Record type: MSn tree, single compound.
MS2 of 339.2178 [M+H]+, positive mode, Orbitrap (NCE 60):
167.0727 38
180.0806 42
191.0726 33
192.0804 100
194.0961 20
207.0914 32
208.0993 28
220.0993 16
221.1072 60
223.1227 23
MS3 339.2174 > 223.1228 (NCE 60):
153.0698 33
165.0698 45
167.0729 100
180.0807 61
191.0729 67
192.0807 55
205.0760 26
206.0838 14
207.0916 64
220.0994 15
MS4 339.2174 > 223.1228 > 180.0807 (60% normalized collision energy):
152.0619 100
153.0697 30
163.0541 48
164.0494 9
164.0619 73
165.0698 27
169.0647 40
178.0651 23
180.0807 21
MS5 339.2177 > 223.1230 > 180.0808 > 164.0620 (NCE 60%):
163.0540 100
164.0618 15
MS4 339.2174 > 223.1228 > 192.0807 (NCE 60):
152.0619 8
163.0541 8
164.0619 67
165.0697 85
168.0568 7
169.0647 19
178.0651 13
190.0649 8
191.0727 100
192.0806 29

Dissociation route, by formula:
C20H27N4O+ -(C5H12N2O)-> C15H15N2+ -(C2H5N)-> C13H10N+ -(H2N)-> C13H8+
C20H27N4O+ -(C5H12N2O)-> C15H15N2+ -(CH5N)-> C14H10N+
FORMULA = C20H26N4O
CLASS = Indoloquinolines
NAME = Lisuride
SMILES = CCN(CC)C(=O)NC1C=C2c3cccc4[nH]cc(c34)CC2N(C)C1
